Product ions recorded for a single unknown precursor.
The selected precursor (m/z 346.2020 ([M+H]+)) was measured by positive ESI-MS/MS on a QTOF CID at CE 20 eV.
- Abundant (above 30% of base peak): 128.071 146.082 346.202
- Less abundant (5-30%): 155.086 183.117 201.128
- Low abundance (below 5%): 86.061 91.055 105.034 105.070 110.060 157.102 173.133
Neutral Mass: 345.1940
Precursor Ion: C20H28NO4+
Fragments: 183.117 C14H15+, 146.082 C6H12NO3+, 128.071 C6H10NO2+
Diagnostic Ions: 91.055 = benzyl/tropylium
Formula: C20H27NO4
Rdbe: 8
Groups: carboxylic acid, amide, benzene ring, morpholine
Smiles: O=C(O)CC1CN(C(=O)CC2CCC(c3ccccc3)CC2)CCO1
